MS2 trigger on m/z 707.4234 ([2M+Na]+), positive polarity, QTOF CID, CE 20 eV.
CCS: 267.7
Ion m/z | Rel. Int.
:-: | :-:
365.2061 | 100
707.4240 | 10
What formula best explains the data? C18H26N6O. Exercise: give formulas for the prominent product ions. 365.2061 C18H26N6NaO+.
